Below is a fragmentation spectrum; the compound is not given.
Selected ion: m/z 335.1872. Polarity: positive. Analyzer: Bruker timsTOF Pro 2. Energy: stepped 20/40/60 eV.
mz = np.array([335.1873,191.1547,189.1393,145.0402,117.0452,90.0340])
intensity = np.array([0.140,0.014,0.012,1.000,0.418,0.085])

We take [M+H]+, so the intact neutral weighs 335.1872 - 1.0073 = 334.1799 Da.
Even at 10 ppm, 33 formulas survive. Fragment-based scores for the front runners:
C20H22N4O +1.7 ppm, 100%
C17H23FN4O2 -1.7 ppm, 100%
C18H27N2O2P -3.3 ppm, 100%
C19H27ClN2O -3.8 ppm, 100%
C13H19FN10 +6.3 ppm, 100%
In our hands C20H22N4O and C13H19FN10 covered the product ions equally; we went with C20H22N4O (+1.7 ppm, RDBE 12).
Top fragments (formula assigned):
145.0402 C8H5N2O+, loss of C12H18N2
117.0452 C7H5N2+, loss of C13H18N2O
The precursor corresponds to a C20H22N4O species with structure Cc1cccc(N2CCN(C(=O)c3ccc4[nH]cnc4c3)CC2)c1C.
